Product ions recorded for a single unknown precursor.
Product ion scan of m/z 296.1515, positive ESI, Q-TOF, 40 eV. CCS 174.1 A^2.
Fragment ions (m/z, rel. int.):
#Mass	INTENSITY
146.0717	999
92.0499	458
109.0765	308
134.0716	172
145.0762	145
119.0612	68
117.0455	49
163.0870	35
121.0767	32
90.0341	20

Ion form [M+H]+; neutral M computed as 296.1515 - 1.0073 = 295.1442.
20 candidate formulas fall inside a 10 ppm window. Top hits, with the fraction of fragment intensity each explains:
C13H18FN5O2 -0.8 ppm, 100%
C14H22N3O2P -2.5 ppm, 100%
C16H17N5O +3.1 ppm, 100%
C15H22ClN3O -3.1 ppm, 100%
C13H21N5OS -8.3 ppm, 100%
Fragment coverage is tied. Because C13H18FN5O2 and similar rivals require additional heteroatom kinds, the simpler C16H17N5O is chosen (+3.1 ppm; RDBE 11).
Explaining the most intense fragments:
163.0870 C9H11N2O+, loss of C7H7N3
146.0717 C8H8N3+, loss of C8H10N2O
145.0762 C9H9N2+, loss of C7H9N3O
134.0716 C7H8N3+, loss of C9H10N2O
121.0767 C7H9N2+, loss of C9H9N3O
119.0612 C7H7N2+, loss of C9H11N3O
117.0455 C7H5N2+, loss of C9H13N3O
109.0765 C6H9N2+, loss of C10H9N3O
92.0499 C6H6N+, loss of C10H12N4O
Taken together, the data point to N(CCC(=O)NCc1ccccn1)c1nc(C)ccc1C#N (C16H17N5O).
